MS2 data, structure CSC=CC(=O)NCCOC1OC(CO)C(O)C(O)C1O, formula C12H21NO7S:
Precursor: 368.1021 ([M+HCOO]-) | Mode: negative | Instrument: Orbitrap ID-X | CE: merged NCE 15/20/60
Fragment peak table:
mz,intensity
44.998,24
59.013,20
71.013,8
85.029,3
86.024,3
89.024,3
101.024,4
113.024,2
119.034,2
160.043,6
161.045,4
322.096,100
368.102,4
